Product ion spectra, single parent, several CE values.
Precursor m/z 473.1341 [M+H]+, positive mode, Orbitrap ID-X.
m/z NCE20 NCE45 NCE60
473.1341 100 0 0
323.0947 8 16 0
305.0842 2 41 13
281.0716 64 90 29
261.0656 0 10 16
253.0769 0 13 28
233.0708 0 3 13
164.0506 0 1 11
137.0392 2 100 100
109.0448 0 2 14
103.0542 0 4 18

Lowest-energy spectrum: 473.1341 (C22H17F4N6O2+) on top. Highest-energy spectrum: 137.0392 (C8H6FO+) on top.
Question: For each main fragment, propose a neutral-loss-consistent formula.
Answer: 281.0716 C16H10FN2O2+, 261.0656 C16H9N2O2+, 253.0769 C15H10FN2O+, 233.0708 C15H9N2O+, 164.0506 C9H7FNO+, 137.0392 C8H6FO+, 109.0448 C7H6F+
Question: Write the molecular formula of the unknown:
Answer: C22H16F4N6O2
Question: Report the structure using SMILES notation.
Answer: O=C(c1cc(Cc2n[nH]c(=O)c3ccccc23)ccc1F)N1CCn2nc(C(F)(F)F)nc2C1
Question: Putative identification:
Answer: Fluzoparib
